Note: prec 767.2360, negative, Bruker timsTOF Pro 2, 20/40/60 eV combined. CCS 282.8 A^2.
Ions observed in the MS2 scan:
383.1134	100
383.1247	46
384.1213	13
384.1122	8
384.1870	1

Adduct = [2M-H]-
Formula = C22H16N4O3
